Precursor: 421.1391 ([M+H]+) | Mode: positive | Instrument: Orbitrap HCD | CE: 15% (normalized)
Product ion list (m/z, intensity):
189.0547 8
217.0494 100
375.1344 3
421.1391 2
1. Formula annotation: C23H20N2O6
2. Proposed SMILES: Cc1c(CC(=O)NC(Cc2c[nH]c3ccccc23)C(=O)O)c(=O)oc2cc(O)ccc12
3. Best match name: EiM07-20340
